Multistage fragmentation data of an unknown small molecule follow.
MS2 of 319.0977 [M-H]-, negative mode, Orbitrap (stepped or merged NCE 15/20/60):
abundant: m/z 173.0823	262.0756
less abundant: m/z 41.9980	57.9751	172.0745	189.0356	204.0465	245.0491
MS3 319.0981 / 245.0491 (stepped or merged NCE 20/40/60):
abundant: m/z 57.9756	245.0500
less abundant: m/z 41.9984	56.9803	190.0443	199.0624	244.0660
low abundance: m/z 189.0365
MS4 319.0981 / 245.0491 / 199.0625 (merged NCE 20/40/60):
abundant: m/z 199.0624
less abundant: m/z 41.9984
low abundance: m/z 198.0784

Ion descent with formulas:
C13H15N6O2S-, minus C2H6N2O gives C11H9N4OS-, minus CH2S gives C10H7N4O-
{"formula": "C13H16N6O2S", "smiles": "CNC(=O)NC(=O)CSc1nnc(-c2ccc(C)cc2)n1N"}
